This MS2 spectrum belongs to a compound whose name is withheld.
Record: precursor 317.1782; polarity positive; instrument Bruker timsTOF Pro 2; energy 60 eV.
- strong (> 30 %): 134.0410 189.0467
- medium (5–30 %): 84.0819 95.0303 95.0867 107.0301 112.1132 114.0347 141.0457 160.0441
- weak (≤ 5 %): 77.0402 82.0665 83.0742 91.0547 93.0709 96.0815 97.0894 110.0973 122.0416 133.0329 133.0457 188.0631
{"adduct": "[M+H]+", "formula": "C17H21FN4O", "smiles": "CC(N)C1CCCCN1C(=O)c1ccn(-c2cccc(F)c2)n1"}
